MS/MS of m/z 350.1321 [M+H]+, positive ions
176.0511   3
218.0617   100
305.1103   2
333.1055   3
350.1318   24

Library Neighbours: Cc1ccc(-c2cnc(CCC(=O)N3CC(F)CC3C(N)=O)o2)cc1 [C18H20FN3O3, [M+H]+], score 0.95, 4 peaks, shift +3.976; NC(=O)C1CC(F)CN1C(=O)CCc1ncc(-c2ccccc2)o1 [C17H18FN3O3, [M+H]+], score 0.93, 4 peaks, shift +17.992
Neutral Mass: 349.1238
Formula: C17H17F2N3O3
Smiles: O=C(N)C1CC(F)CN1C(=O)CCc1ncc(-c2ccccc2F)o1
Name: (2S,4R)-4-fluoro-1-{3-[5-(2-fluorophenyl)-1,3-oxazol-2-yl]propanoyl}pyrrolidine-2-carboxamide
Instrument: Bruker timsTOF Pro 2
Collision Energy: 20 eV
Ccs: 179.4
